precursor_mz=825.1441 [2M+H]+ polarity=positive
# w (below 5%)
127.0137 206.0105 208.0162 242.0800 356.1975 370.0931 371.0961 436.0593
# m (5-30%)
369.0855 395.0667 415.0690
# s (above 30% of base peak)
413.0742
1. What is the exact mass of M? 412.0664
2. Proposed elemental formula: C19H16N4O3S2
3. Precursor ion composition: C38H33N8O6S4+
4. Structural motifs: amide; benzene ring; thiophene; thiazole
5. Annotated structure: Cc1ccc(NC(=O)Cc2nc(Cn3nc(-c4cccs4)oc3=O)cs2)cc1
6. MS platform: Bruker timsTOF Pro 2
7. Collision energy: 20/40/60 eV combined
8. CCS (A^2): 263.2
